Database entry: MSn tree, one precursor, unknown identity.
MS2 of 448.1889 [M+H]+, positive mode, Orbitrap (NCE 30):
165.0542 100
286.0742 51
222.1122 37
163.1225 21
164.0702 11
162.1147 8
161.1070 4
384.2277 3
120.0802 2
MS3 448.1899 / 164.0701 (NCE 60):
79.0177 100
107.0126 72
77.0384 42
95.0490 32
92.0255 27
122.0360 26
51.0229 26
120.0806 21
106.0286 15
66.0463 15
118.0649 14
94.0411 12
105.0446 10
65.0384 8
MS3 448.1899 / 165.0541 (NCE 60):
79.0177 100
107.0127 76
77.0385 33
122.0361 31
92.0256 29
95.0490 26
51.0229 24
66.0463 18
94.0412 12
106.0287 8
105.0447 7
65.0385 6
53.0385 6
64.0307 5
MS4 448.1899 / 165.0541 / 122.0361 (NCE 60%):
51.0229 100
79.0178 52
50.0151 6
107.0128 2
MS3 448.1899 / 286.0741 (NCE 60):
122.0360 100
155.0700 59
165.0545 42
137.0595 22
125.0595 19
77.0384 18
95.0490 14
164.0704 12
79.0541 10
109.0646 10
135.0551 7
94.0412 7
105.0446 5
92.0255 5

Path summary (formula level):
C22H30N3O5S+, minus C13H20N2O3S gives C9H10NO2+
C22H30N3O5S+, minus C13H21N3O2S gives C9H9O3+, minus C2H3O gives C7H6O2+
C22H30N3O5S+, minus C10H14N2 gives C12H16NO5S+
FORMULA: C22H29N3O5S
SMILES: COc1cc(OC)cc(C(=O)NCCCS(=O)(=O)N2CCN(c3ccccc3)CC2)c1
